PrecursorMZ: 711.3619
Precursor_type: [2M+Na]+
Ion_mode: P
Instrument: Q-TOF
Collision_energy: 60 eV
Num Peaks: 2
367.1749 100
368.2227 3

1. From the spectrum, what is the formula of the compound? C18H24N4O3
